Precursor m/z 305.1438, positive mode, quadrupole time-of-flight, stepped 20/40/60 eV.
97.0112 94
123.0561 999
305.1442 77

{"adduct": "[M+H]+", "neutral_mass": "304.1358", "candidate_formulas": "C15H20N4OS (+2.4 ppm), C14H22ClFN2O2 (+3.7 ppm), C9H23Cl2FN6 (+6.6 ppm); 32 CHNOPSFCl formulas within 10 ppm", "formula": "C15H20N4OS", "fragments": "123.0561 C6H7N2O+; 97.0112 C5H5S+", "smiles": "Cc1c(C(=O)N2CCN(Cc3ccsc3)CC2)cnn1C"}
